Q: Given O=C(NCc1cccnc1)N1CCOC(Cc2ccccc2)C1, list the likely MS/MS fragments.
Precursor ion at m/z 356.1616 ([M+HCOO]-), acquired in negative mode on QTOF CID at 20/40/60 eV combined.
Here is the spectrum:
strong (>30%): 310.154 [C18H20N3O2-] 176.108 [C11H14NO-]
medium (5-30%): 146.097 [C10H12N-] 133.041 [C7H5N2O-] 91.055 [C7H7-] 84.045 [C4H6NO-]
weak (<5%): 119.051 [C8H7O-]
CCS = 200.1
